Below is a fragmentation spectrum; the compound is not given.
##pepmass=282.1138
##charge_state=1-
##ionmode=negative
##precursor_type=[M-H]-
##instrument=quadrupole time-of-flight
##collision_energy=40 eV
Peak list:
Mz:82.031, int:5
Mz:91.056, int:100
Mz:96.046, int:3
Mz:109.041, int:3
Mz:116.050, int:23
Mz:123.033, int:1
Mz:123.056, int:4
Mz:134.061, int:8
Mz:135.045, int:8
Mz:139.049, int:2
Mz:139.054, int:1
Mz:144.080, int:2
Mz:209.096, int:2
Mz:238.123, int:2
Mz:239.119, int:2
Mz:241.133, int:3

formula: C17H17NO3
smiles: Cc1ccccc1C(=O)NCCc1cccc(C(=O)O)c1
